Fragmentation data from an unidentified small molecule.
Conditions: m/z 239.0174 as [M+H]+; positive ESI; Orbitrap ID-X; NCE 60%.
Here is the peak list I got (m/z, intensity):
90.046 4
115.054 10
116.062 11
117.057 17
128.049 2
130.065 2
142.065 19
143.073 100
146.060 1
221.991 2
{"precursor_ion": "C10H12BrN2+", "fragments": "143.073 C10H9N+, 142.065 C10H8N+, 117.057 C8H7N+", "formula": "C10H11BrN2", "np_class": "Alkaloids > Tryptophan alkaloids", "groups": "primary amine; benzene ring; indole; aryl bromide", "smiles": "NCCc1c[nH]c2cc(Br)ccc12", "name": "2-(6-bromo-1H-indol-3-yl)ethanamine", "main_family": "Didemnidae"}
